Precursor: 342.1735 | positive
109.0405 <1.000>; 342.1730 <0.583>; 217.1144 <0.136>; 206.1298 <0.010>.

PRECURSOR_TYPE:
[M+H]+
Which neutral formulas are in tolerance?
C16H25FN3O2P (-1.8 ppm), C18H20FN5O (+3.0 ppm), C12H22F3N5O3 (-3.7 ppm); 37 CHNOPSFCl formulas within 10 ppm
What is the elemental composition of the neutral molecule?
C18H20FN5O
Can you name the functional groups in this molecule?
amide; aniline nitrogen; nitrile; benzene ring; piperidine; pyrazole; aryl fluoride
Compound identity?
N-{[1-(4-cyano-2-fluorophenyl)piperidin-4-yl]methyl}-1-methyl-1H-pyrazole-4-carboxamide
Output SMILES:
Cn1cc(C(=O)NCC2CCN(c3ccc(C#N)cc3F)CC2)cn1
Instrument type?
Bruker timsTOF Pro 2
Collision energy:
20 eV
CCS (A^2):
184.3
